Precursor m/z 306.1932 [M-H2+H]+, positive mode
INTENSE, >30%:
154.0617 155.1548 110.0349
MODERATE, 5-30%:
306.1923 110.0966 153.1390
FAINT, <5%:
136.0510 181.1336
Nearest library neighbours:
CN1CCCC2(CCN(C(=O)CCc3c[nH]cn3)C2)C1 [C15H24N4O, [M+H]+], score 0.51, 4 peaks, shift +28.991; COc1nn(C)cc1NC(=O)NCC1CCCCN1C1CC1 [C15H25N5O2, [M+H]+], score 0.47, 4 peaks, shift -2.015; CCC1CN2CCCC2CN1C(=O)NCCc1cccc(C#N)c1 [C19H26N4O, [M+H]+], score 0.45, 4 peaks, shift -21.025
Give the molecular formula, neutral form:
C15H25N5O2
Elemental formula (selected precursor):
C15H24N5O2+
Top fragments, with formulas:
155.1548 C9H19N2+; 154.0617 C6H8N3O2+; 110.0349 C4H4N3O+
Output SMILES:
CN1CC2(C)CN(C(=O)c3cnn(CCO)c3N)CC2(C)C1
Which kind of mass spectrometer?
Bruker timsTOF Pro 2
Which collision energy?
20/40/60 eV combined
Collision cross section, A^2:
168.8
